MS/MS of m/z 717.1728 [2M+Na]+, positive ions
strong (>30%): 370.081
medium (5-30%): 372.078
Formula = C14H16F3N3O2S
Instrument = Bruker timsTOF Pro 2
Collision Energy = stepped 20/40/60 eV
Ccs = 241.0
